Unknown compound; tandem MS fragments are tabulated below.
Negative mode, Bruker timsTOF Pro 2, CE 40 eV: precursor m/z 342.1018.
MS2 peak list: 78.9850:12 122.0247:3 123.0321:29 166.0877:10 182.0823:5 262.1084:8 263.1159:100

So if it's [M-H]-, the molecule itself is 342.1018 + 1.0073 = 343.1091 Da.
Formula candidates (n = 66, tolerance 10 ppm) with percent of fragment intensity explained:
C15H21NO6S +0.3 ppm, 100%
C13H15F2N5O4 -0.4 ppm, 100%
C18H18ClN3O2 +0.9 ppm, 100%
C16H14FN5O3 +2.9 ppm, 100%
Product-ion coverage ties C15H21NO6S with C13H15F2N5O4; formula assigned as C15H21NO6S (+0.3 ppm, RDBE 6).
Explaining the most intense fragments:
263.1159 C14H17NO4-, loss of CH3O2S
262.1084 C14H16NO4-, loss of CH4O2S
166.0877 C9H12NO2-, loss of C6H8O4S
123.0321 C6H5NO2-, loss of C9H15O4S
78.9850 CH3O2S-, loss of C14H17NO4
Rough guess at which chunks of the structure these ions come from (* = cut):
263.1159 *Cc1ccc(C(=O)NC2(C)CCCCC2C(=O)O)o1
262.1084 *Cc1ccc(C(=O)NC2(C)CCCCC2C(=O)O)o1
166.0877 *C(=O)NC1(C)CCCCC1C(*)=O
123.0321 *Cc1ccc(C(=O)N*)o1
It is 2-[5-(methanesulfonylmethyl)furan-2-amido]-2-methylcyclohexane-1-carboxylic acid, C15H21NO6S; SMILES string CC1(NC(=O)c2ccc(CS(C)(=O)=O)o2)CCCCC1C(=O)O.
